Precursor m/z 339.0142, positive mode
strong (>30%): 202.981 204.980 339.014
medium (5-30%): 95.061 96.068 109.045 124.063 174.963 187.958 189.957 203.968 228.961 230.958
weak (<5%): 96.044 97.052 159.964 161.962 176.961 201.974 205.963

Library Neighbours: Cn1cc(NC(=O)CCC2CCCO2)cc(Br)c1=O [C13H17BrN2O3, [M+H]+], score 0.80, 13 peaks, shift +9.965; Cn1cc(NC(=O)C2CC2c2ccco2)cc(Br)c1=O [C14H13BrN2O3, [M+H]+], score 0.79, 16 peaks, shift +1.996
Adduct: [M+H]+
Formula: C14H12BrFN2O2
Precursor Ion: C14H13BrFN2O2+
Fragments: 202.981 C6H8BrN2O+; 124.063 C6H8N2O+; 109.045 C7H6F+
Smiles: Cn1cc(NC(=O)Cc2ccccc2F)cc(Br)c1=O
Instrument: Bruker timsTOF Pro 2
Collision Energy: 20/40/60 eV combined
Ccs: 167.7
